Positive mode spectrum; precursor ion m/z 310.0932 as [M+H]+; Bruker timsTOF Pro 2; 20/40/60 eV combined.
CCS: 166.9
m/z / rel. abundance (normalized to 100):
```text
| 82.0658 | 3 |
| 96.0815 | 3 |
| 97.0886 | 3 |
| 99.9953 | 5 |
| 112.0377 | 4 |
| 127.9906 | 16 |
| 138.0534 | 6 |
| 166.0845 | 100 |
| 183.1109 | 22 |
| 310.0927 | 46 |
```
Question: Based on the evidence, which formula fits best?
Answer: C12H15ClF3N3O
Question: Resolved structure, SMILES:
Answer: CN1CC(NC(=O)c2cc(Cl)c[nH]2)CCC1C(F)(F)F
Question: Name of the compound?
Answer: 4-chloro-N-[1-methyl-6-(trifluoromethyl)piperidin-3-yl]-1H-pyrrole-2-carboxamide
